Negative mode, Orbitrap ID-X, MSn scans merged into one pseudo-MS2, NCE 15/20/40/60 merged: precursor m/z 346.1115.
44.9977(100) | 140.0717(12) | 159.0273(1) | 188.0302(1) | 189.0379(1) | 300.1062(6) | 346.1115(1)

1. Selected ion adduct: [M+HCOO]-
2. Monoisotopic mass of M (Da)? 301.1136
3. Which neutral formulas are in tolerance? C7H17F2N7O2S (+0.2 ppm), C9H15N7O5 (-0.6 ppm), C17H19NO2S (-1.2 ppm), C10H16FN7OS (+4.0 ppm), C11H25Cl2N3S (-4.4 ppm); 18 CHNOPSFCl formulas within 5 ppm
4. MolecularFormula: C17H19NO2S
5. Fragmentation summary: 300.1062 C17H18NO2S-; 140.0717 C7H10NO2-
6. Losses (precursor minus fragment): CH2O2 (formic acid from the adduct) to 300.1062
7. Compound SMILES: O=C(CC1CC1)NCC(O)c1ccc(-c2cccs2)cc1
